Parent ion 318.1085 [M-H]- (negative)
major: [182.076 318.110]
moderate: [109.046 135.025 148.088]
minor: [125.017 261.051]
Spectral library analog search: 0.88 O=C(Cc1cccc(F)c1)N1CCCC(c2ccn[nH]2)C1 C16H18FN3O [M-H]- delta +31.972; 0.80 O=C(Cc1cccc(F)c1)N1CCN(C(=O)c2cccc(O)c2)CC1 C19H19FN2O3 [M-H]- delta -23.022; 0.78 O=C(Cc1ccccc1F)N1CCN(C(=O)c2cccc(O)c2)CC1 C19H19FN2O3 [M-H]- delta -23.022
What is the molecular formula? C16H18FN3OS
Assigned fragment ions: 182.076 C8H12N3S-, 135.025 C8H4FO-, 109.046 C7H6F-
Which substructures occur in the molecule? amide, tertiary amine, benzene ring, thiazole, aryl fluoride
Report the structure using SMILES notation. CCN1CCc2nc(NC(=O)Cc3cccc(F)c3)sc2C1
Which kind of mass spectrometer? Bruker timsTOF Pro 2
CE: 20 eV
Collision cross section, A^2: 182.3
